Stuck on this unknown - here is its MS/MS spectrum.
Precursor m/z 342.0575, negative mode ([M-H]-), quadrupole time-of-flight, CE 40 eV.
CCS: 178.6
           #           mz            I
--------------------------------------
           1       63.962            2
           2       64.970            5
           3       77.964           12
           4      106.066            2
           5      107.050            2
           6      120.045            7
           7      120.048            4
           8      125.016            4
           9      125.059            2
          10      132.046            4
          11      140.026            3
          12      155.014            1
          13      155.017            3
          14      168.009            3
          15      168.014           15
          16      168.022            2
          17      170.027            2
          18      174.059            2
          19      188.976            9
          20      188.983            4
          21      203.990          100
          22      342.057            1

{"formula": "C15H18ClNO4S", "smiles": "C1CC2(CCN1S(=O)(=O)c1c(C)cccc1Cl)CC2C(=O)O"}
